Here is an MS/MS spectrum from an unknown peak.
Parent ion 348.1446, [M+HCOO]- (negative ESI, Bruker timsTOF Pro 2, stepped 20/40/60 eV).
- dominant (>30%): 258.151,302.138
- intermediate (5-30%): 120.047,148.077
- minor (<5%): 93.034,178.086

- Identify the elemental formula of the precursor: C18H22NO6-
- What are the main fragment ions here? 302.138 C17H20NO4-, 258.151 C16H20NO2-, 120.047 C7H6NO-
- What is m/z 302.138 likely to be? C17H20NO4-
- What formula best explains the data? C17H21NO4
- Count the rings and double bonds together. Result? 8
- What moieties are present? carboxylic acid; amide; methoxy; benzene ring
- Resolved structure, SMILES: COc1cc(CNC(=O)C2C3CCCCC32)ccc1C(=O)O
